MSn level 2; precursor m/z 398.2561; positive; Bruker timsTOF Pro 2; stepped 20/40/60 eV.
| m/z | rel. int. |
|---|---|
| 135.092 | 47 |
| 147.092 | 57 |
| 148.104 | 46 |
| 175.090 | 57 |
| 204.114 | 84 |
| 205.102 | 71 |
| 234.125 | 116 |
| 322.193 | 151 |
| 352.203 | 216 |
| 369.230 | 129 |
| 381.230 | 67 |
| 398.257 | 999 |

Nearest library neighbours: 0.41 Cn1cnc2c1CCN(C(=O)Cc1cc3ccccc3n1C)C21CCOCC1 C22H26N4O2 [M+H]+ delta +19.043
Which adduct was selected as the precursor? [M+H]+
Neutral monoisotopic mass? 397.2478
Best-fit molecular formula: C22H31N5O2
What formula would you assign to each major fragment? 369.230 C21H29N4O2+; 352.203 C21H26N3O2+; 322.193 C20H24N3O+
Best-matching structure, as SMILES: CCc1ccccc1C(N)CNC(=O)Cn1cnc2c1CCNC21CCOCC1
